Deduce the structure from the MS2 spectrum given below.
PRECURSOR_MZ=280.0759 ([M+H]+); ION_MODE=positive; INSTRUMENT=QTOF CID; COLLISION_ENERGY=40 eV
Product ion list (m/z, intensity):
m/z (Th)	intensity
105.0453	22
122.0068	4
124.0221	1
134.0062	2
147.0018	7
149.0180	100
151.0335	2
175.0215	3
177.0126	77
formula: C12H13N3O3S
smiles: COC(=O)CCNC(=O)c1sc2ncccc2c1N
